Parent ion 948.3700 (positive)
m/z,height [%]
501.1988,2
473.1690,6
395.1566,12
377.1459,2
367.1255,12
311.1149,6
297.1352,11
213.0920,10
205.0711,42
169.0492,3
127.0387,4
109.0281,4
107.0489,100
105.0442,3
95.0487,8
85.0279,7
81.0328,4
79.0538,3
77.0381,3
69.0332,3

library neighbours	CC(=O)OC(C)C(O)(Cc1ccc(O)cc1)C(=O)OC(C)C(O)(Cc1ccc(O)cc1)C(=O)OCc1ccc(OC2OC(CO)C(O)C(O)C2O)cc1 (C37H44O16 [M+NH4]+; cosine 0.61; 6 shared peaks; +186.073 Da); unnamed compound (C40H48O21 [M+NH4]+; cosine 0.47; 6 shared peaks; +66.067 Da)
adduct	[M+NH4]+
neutral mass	930.3369
formula	C42H58O23
class	Organic oxygen compounds > Organooxygen compounds
groups	ester; alcohol; glycoside; benzene ring
smiles	CC(=O)OCC1OC(OC(CC(=O)OCc2ccc(OC3OC(CO)C(O)C(O)C3O)cc2)(CC(C)C)C(=O)OCc2ccc(OC3OC(CO)C(O)C(O)C3O)cc2)C(O)C(O)C1O
name	Gymnoside III
main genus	Gymnadenia
instrument	Orbitrap ID-X
collision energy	stepped or merged NCE 15/20/60
